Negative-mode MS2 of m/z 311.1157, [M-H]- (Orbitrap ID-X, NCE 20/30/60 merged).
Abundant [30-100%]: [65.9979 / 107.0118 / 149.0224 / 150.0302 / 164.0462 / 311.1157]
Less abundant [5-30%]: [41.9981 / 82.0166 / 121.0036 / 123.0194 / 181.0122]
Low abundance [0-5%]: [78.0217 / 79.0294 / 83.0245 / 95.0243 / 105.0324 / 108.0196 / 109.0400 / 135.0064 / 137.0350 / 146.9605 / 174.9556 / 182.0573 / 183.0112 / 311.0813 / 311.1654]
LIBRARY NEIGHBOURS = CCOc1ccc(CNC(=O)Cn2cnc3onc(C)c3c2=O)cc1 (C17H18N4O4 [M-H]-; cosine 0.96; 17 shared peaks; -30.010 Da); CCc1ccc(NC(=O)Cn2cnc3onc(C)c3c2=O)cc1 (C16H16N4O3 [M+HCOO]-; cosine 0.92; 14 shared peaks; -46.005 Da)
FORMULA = C16H16N4O3
DIAGNOSTIC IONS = 41.9981 = cyanate
GROUPS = amide; benzene ring; pyrimidine
SMILES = Cc1cccc(C)c1NC(=O)Cn1cnc2onc(C)c2c1=O
NAME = N-(2,6-DIMETHYLPHENYL)-2-{3-METHYL-4-OXO-4H,5H-[1,2]OXAZOLO[5,4-D]PYRIMIDIN-5-YL}ACETAMIDE
